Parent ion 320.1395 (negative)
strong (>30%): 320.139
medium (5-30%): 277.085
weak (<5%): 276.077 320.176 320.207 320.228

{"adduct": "[M-H]-", "candidate_formulas": "C11H23N5O4S (-0.9 ppm), C16H23ClF3N (-1.0 ppm), C12H16FN9O (+1.8 ppm), C19H19N3O2 (-3.0 ppm); 17 CHNOPSFCl formulas within 5 ppm", "formula": "C19H19N3O2", "fragments": "277.085 C16H11N3O2-, 276.077 C16H10N3O2-", "smiles": "CC(C)Oc1ccc(C(=O)Nc2cccc(-c3ccn[nH]3)c2)cc1", "instrument": "Orbitrap ID-X", "collision_energy": "NCE 20%"}
